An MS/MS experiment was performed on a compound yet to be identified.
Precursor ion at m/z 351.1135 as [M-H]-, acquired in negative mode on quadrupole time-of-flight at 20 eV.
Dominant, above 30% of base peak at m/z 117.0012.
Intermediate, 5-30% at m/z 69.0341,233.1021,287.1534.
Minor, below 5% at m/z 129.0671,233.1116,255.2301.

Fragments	287.1534 C15H19N4O2-; 117.0012 C4H5O2S-; 69.0341 C4H5O-
Formula	C15H20N4O4S
Rdbe	8
Name	3-[(2-methoxyethyl)({[3-(pyridin-3-yl)-1,2,4-oxadiazol-5-yl]methyl})amino]-1lambda6-thiolane-1,1-dione
Smiles	COCCN(Cc1nc(-c2cccnc2)no1)C1CCS(=O)(=O)C1
